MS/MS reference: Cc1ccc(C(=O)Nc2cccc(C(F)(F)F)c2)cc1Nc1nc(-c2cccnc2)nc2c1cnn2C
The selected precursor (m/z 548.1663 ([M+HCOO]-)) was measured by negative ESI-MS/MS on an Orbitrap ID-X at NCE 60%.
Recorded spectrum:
65.0144,5 131.0616,4 155.0616,11 160.0380,100
186.0173,5 225.0893,26 274.1092,8 286.1093,6
298.0852,5 313.0965,4 314.1039,10 315.1356,11
318.0850,6 341.1145,48 342.0838,7 502.1589,6
